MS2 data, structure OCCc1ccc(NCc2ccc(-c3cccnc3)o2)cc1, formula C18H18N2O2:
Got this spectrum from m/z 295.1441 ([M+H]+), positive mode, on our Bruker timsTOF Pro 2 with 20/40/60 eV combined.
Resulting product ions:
peaks = [(103.0550,5,"C8H7+"),(130.0658,64,"C9H8N+"),(146.0609,3,"C9H8NO+"),(150.0926,4,"C9H12NO+"),(158.0607,100,"C10H8NO+"),(159.0683,34,"C10H9NO+"),(277.1341,6,"C18H17N2O+"),(295.1449,64,"C18H19N2O2+")]
